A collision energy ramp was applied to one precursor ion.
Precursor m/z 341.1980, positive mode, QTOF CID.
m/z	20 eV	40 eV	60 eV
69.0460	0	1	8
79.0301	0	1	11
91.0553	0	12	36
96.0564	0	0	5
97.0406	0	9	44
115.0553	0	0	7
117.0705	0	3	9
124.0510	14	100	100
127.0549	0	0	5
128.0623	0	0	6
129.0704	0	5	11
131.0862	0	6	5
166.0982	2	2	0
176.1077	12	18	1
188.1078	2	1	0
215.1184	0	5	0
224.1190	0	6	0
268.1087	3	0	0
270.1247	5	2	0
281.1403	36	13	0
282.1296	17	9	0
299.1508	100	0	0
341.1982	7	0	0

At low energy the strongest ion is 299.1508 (C16H19N4O2+), but at high energy 124.0510 (C5H6N3O+) outgrows it.
{"adduct": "[M+H]+", "formula": "C19H24N4O2", "smiles": "CC(C)Oc1nccnc1NCC1CC(=O)N(C)C1c1ccccc1"}
